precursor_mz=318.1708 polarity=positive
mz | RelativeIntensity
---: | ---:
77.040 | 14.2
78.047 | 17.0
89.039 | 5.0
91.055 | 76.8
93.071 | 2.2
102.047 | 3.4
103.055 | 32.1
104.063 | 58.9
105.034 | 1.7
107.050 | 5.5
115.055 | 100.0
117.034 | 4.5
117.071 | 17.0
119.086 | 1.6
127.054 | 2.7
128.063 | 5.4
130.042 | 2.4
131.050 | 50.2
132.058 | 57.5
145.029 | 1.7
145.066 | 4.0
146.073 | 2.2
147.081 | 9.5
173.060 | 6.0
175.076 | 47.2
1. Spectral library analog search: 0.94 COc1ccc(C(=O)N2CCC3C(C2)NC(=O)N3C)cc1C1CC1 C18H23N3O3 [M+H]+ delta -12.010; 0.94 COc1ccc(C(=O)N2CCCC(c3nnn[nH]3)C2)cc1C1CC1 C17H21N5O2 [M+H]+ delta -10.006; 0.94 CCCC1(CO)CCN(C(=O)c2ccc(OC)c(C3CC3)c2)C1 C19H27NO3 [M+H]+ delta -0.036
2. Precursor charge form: [M+H]+
3. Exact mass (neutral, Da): 317.1627
4. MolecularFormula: C18H23NO4
5. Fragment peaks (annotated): 132.058 C9H8O+; 131.050 C9H7O+; 115.055 C9H7+; 104.063 C8H8+; 91.055 C7H7+
6. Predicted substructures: ester; amide; methoxy; benzene ring; pyrrolidine
7. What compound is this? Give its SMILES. CCOC(=O)C1CCCN1C(=O)c1ccc(OC)c(C2CC2)c1
8. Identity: ethyl (2R)-1-(3-cyclopropyl-4-methoxybenzoyl)pyrrolidine-2-carboxylate
9. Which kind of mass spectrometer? Bruker timsTOF Pro 2
10. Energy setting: 60 eV
11. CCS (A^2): 179.4
